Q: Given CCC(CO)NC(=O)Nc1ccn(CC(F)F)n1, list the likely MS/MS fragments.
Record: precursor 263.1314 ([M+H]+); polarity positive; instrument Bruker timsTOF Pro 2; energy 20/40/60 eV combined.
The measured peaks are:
mz = [83.0479, 90.0914, 128.0624, 148.0684, 154.0418, 174.0481, 245.1216, 263.1323];
intensity = [80, 832, 127, 1000, 211, 787, 93, 363];
assignment = ["C5H7O+", "C4H12NO+", "C5H7FN3+", "C5H8F2N3+", "", "C6H6F2N3O+", "C10H15F2N4O+", "C10H17F2N4O2+"]
Ion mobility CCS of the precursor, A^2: 155.3
